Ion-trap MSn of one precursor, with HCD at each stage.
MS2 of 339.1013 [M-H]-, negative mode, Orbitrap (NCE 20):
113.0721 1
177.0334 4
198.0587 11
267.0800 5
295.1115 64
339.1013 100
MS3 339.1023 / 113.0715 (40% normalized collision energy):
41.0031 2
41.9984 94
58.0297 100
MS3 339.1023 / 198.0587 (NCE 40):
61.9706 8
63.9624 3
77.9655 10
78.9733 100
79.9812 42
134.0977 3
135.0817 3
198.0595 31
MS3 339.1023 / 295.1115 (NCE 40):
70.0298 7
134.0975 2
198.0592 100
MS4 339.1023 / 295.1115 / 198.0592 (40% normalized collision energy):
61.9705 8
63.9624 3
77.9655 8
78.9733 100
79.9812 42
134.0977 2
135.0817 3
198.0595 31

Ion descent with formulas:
C15H19N2O5S-, minus C10H10O4S gives C5H9N2O-
C15H19N2O5S-, minus C6H7NO3 gives C9H12NO2S-
C15H19N2O5S-, minus CO2 gives C14H19N2O3S-, minus C5H7NO gives C9H12NO2S-
FORMULA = C15H20N2O5S
SMILES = CC(C)c1ccc(C(=O)O)cc1S(=O)(=O)N1CCNC(=O)CC1
